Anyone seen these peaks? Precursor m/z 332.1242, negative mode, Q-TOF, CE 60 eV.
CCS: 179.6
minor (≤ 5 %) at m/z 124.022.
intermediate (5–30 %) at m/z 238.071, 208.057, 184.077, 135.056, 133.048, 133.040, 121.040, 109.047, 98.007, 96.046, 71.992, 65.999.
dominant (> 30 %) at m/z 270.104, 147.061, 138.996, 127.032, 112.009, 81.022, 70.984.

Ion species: [M-H]-
Formula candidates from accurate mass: C17H20FN3OS (+1.1 ppm), C15H22F2NO3P (+2.8 ppm), C18H21FNO2P (+6.3 ppm), C12H23N5O2S2 (+6.5 ppm), C10H25FN3O4PS (+8.2 ppm); 53 CHNOPSFCl formulas within 10 ppm
Determine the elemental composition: C17H20FN3OS
Formula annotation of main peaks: 147.061 C10H8F-, 138.996 C5H3N2OS-, 112.009 C4H4N2S-, 98.007 C4H4NS-, 81.022 C4H3NO-
Fragment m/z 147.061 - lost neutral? C7H11N3OS
Assigned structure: CNc1snc(C)c1C(=O)N1CCC(Cc2ccc(F)cc2)C1
